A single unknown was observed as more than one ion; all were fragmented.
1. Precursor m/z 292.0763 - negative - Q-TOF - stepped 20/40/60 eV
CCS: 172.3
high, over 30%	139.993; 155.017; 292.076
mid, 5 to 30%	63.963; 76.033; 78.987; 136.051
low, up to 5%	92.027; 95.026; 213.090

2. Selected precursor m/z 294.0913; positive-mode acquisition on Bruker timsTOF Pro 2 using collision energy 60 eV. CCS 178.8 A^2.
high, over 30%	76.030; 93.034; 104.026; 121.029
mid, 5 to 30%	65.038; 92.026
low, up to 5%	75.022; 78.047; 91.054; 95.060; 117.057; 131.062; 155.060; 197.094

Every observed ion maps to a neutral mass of 293.0836 from 292.0763 as [M-H]-, 293.0840 from 294.0913 as [M+H]+.
Formula	C13H15N3O3S
Fragments	from the [M+H]+ precursor, 104.026 C5H2N3+, 95.060 C5H7N2+, 92.026 C4H2N3+, 78.047 C6H6+, 76.030 C6H4+
Name	N-(1,3-dimethyl-1H-pyrazol-4-yl)-4-methanesulfonylbenzamide
Smiles	Cc1nn(C)cc1NC(=O)c1ccc(S(C)(=O)=O)cc1
